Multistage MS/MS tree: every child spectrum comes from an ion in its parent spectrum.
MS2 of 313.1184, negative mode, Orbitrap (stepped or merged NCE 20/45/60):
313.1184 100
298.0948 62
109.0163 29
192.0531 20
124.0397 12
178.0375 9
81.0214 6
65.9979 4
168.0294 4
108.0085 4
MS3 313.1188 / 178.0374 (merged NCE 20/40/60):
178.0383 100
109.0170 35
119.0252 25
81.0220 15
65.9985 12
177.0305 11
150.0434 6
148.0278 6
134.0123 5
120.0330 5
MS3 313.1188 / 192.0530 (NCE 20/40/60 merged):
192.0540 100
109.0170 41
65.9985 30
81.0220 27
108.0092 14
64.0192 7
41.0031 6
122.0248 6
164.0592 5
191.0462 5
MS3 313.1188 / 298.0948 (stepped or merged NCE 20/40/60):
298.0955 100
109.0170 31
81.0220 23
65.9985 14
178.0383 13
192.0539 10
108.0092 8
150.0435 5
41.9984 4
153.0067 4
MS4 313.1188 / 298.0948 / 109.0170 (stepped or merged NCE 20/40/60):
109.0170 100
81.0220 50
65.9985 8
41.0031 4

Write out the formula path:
C17H17N2O4-, minus C9H11O gives C8H6N2O3-
C17H17N2O4-, minus C8H9O gives C9H8N2O3-
C17H17N2O4-, minus CH3 gives C16H14N2O4-, minus C11H11NO2 gives C5H3NO2-
Question: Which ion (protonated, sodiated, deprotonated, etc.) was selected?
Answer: [M-H]-
Question: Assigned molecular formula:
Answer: C17H18N2O4
Question: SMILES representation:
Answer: C1CN(C(=O)c2cc(=O)c(OC)c[nH]2)CC(c2ccccc2)O1
